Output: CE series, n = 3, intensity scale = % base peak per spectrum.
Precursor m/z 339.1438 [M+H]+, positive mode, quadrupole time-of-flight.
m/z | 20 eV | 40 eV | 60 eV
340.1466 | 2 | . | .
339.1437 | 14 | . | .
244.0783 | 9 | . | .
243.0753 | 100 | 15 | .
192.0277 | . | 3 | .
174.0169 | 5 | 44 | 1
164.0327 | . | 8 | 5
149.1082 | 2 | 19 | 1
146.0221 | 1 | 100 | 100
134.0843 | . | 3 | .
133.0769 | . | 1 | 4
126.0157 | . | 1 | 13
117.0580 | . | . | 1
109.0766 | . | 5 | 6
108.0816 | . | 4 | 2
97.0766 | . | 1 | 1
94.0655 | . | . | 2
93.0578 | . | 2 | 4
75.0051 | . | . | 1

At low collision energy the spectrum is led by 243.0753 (C11H10F3N2O+); at high energy, 146.0221 (C6H3F3N+) takes over.
What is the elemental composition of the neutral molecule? C16H17F3N4O. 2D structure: Cc1n[nH]c(C)c1C1CCCN1C(=O)c1ccc(C(F)(F)F)cn1. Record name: 2-[2-(3,5-dimethyl-1H-pyrazol-4-yl)pyrrolidine-1-carbonyl]-5-(trifluoromethyl)pyridine.
